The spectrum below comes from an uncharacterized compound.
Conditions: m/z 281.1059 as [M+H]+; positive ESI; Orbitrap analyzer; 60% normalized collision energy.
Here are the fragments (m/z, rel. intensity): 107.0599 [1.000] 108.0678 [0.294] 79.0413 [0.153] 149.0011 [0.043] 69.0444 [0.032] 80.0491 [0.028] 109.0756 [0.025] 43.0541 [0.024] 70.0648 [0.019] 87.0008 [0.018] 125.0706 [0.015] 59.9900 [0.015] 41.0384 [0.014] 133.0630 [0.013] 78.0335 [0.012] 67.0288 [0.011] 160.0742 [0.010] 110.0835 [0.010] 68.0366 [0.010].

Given [M+H]+, one obtains M = 281.1059 - 1.0073 = 280.0986 Da.
Of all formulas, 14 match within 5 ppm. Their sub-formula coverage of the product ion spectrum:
C7H17ClN8S +0.3 ppm, 95%
C10H18FN2O4P -0.7 ppm, 95%
C12H16N4O2S -2.8 ppm, 98%
C10H10F2N8 -3.7 ppm, 95%
In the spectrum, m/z 87.0008 is attributed to C2H3N2S+ from C12H16N4O2S, which C10H10F2N8 cannot reproduce.
Chosen: C12H16N4O2S. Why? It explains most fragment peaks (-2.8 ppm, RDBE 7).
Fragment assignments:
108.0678 C6H8N2+, loss of C6H9N2O2S
107.0599 C6H7N2+, loss of C6H10N2O2S
79.0413 C5H5N+, loss of C7H12N3O2S
69.0444 C3H5N2+, loss of C9H12N2O2S
Substructure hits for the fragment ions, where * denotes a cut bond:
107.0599 *N(C)c1cccnc1
79.0413 *c1cccnc1
69.0444 *c1cn(*)cn1
Assigned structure CC(C)n1cnc(S(=O)(=O)N(C)c2cccnc2)c1; molecular formula C12H16N4O2S.
